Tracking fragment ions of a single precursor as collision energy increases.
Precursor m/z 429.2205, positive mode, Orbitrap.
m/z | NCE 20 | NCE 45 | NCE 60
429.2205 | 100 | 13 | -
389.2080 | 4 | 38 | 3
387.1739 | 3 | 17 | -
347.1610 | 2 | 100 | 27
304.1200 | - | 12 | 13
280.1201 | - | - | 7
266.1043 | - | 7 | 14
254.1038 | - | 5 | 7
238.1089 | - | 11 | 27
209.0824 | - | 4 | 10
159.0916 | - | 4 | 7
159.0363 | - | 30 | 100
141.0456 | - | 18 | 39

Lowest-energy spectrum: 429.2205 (C22H27F2N6O+) on top. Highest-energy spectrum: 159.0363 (C6H5F2N2O+) on top.
Q: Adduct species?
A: [M+H]+
Q: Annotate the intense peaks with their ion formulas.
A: 389.2080 C22H25N6O+, 387.1739 C19H21F2N6O+, 347.1610 C19H19N6O+, 159.0363 C6H5F2N2O+, 141.0456 C6H6FN2O+
Q: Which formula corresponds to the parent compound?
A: C22H26F2N6O
Q: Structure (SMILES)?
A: CC(C)n1c(N2CC3CN(C(=O)c4cn(C)nc4C(F)F)CC3C2)nc2ccccc21
